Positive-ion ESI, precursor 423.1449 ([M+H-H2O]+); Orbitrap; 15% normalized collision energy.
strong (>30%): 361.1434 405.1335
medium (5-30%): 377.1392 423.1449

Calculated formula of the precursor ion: C24H23O7+. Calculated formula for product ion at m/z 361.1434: C23H21O4+. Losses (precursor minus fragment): H2O (water) to 405.1335; CH2O2 (formic acid (or H2O + CO)) to 377.1392. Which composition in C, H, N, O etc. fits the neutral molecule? C24H24O8. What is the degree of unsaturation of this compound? 13. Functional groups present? carboxylic acid; lactone; phenol; alcohol; methoxy; benzene ring. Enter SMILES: CC=C(C)c1cc(OC)c(C)c2c1Oc1c(CO)c(O)cc(C(C)=CC(=O)O)c1C(=O)O2. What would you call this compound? Auranticin A.
